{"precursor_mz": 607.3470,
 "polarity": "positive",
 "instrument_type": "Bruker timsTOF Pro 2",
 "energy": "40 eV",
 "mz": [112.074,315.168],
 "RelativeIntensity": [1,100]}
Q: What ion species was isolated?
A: [2M+Na]+
Q: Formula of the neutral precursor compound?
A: C16H24N2O3
Q: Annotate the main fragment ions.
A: 315.168 C16H24N2NaO3+
Q: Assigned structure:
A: CCC(CO)NC(=O)NCC1CCOC1c1ccccc1
